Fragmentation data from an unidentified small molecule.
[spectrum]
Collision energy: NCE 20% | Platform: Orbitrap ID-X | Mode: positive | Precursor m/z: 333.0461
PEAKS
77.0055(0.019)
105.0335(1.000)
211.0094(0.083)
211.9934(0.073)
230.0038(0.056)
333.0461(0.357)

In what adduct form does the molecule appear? [M+H]+
Which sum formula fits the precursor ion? C16H14ClN2O2S+
Fragment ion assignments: 211.9934 C9H7ClNOS+, 211.0094 C9H8ClN2S+, 105.0335 C7H5O+
Which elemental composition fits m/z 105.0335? C7H5O+
Notable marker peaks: 105.0335 = benzoyl
Based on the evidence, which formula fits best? C16H13ClN2O2S
From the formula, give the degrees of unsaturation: 11
Can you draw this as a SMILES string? O=C(c1ccccc1)N1CC(O)N(c2ccc(Cl)cc2)C1=S
Compound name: 1-benzoyl-3-(4-chlorophenyl)-4-hydroxy-2-imidazolidinethione
